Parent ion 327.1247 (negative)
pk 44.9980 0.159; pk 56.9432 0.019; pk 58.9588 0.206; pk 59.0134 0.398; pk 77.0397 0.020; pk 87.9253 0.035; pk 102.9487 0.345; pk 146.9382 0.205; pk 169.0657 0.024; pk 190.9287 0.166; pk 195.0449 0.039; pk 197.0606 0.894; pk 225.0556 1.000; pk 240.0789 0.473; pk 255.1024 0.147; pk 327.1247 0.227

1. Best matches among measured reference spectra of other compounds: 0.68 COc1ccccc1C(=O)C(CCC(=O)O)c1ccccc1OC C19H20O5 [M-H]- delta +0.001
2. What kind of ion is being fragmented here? [M-H]-
3. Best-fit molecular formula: C19H20O5
4. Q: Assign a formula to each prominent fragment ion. 255.1024 C16H15O3-; 240.0789 C15H12O3-; 59.0134 C2H3O2-; 44.9980 CHO2-
5. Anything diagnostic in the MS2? 59.0134 = acetate or sugar cross-ring ion
6. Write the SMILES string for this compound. COc1ccc(C(=O)C(CCC(=O)O)c2ccc(OC)cc2)cc1
7. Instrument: Orbitrap ID-X, MSn scans merged into one pseudo-MS2
8. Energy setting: stepped or merged NCE 20/30/40/60
